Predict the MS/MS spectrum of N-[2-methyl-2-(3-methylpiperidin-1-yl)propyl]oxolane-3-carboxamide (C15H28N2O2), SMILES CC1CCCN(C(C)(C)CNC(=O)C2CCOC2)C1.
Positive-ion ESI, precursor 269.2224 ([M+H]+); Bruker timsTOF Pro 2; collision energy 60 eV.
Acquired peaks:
<peak_mz>68.050 69.034 71.049 72.081 83.086 84.081 99.045 100.113</peak_mz>
<height>5 11 14 100 10 7 9 74</height>
<assignment>"C4H6N+" "C4H5O+" "C4H7O+" "C4H10N+" "C6H11+" "C5H10N+" "C5H7O2+" "C6H14N+"</assignment>
CCS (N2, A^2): 164.4
